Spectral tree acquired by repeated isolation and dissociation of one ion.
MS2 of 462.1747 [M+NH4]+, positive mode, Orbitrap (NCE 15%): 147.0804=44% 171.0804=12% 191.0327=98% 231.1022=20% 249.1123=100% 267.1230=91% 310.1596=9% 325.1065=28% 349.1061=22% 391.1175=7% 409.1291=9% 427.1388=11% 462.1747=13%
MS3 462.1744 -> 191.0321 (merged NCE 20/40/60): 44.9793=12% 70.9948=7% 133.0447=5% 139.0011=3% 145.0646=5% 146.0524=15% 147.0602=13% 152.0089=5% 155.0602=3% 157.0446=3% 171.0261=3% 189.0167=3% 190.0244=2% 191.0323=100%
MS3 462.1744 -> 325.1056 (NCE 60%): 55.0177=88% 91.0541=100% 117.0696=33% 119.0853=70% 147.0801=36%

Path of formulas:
C24H29FNO5S+ -(C13H21NO5)-> C11H8FS+
C24H29FNO5S+ -(C4H11NO4)-> C20H18FOS+
FORMULA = C24H25FO5S
SMILES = Cc1ccc(C2OC(CO)C(O)C(O)C2O)cc1Cc1ccc(-c2ccc(F)cc2)s1
NAME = Canagliflozin
